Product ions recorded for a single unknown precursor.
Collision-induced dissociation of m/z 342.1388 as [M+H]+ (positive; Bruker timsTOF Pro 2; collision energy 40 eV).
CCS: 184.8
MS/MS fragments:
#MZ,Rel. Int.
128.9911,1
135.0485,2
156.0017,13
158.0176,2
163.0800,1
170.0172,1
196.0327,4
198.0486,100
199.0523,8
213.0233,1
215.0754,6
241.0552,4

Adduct [M+H]+ -> M = 342.1388 - 1.0073 = 341.1315 Da
There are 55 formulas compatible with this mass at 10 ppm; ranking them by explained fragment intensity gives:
C11H18F3N5O4 +1.3 ppm, 100%
C16H21ClFN3O2 +2.6 ppm, 100%
C15H21FN3O3P +3.1 ppm, 100%
C14H20FN5O2S -1.9 ppm, 99%
Coverage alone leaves C16H21ClFN3O2 and C11H18F3N5O4 tied. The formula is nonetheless C16H21ClFN3O2 (+2.6 ppm, RDBE 7).
Here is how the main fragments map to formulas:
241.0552 C11H11ClFN2O+, loss of C5H11NO
215.0754 C10H13ClFN2+, loss of C6H9NO2
198.0486 C10H10ClFN+, loss of C6H12N2O2
196.0327 C10H8ClFN+, loss of C6H14N2O2
156.0017 C7H4ClFN+, loss of C9H18N2O2
These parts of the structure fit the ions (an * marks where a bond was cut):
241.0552 *C(=O)NC1CCN(c2ccc(F)c(Cl)c2)C1
215.0754 *NC1CCN(c2ccc(F)c(Cl)c2)C1
198.0486 *C1CCN(c2ccc(F)c(Cl)c2)C1
196.0327 *C1CCN(c2ccc(F)c(Cl)c2)C1
Note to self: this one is O=C(NC1CCOCC1)NC1CCN(c2ccc(F)c(Cl)c2)C1, C16H21ClFN3O2.
